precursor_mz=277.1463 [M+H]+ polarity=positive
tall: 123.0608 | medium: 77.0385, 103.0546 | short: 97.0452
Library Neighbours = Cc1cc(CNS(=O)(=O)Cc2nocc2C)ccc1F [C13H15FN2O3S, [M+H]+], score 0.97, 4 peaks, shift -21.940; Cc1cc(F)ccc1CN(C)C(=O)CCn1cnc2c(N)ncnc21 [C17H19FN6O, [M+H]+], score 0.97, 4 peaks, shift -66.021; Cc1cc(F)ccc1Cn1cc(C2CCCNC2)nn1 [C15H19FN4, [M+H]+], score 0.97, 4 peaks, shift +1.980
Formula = C14H17FN4O
Smiles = CCCc1nc(C(N)=O)nn1Cc1ccc(F)cc1C
Instrument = Bruker timsTOF Pro 2
Collision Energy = 40 eV
Ccs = 164.2
